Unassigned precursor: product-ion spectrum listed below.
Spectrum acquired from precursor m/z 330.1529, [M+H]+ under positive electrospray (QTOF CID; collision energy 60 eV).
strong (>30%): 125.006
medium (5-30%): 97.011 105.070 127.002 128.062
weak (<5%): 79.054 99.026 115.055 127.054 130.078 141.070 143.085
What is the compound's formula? C19H23NO2S
Structure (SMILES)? Cc1ccccc1C1(CNC(=O)c2sccc2C)CCOCC1
Name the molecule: 3-methyl-N-{[4-(2-methylphenyl)oxan-4-yl]methyl}thiophene-2-carboxamide
